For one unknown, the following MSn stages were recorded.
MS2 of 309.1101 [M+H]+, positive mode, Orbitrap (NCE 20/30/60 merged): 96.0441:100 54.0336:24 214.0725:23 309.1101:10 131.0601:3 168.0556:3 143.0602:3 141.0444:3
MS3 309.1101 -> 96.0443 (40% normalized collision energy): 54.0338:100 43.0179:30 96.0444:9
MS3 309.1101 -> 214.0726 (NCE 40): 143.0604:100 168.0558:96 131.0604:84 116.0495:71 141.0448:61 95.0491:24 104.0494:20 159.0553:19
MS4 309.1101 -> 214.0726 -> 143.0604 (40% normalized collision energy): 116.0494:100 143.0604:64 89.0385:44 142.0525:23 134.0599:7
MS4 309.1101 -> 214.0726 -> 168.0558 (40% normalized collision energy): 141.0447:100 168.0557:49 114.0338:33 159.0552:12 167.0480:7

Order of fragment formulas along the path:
C15H13N6O2+ -(C10H7N5O)-> C5H6NO+
C15H13N6O2+ -(C5H5NO)-> C10H8N5O+ -(H2N2O)-> C10H6N3+
- Give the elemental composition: C15H12N6O2
- Top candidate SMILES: Cc1cnc(Cn2cnc3c(nnn3-c3ccccc3)c2=O)o1
